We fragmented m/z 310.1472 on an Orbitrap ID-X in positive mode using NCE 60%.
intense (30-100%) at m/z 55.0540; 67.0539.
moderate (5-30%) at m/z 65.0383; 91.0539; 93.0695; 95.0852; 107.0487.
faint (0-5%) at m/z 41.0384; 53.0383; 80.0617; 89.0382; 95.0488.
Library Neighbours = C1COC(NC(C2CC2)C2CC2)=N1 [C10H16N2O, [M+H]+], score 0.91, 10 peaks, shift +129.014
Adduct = [M+H]+
Candidate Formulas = C16H23NO3S (+0.2 ppm), C6H19ClF3N9 (-1.6 ppm), C16H21ClFN3 (-2.8 ppm), C17H16FN5 (+3.1 ppm), C10H24N5O2PS (+3.5 ppm); 13 CHNOPSFCl formulas within 5 ppm
Formula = C16H23NO3S
Precursor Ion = C16H24NO3S+
Fragments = 95.0852 C7H11+, 67.0539 C5H7+, 55.0540 C4H7+
Smiles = O=S(=O)(CCO)c1ccc(CNC2CCC23CCC3)cc1
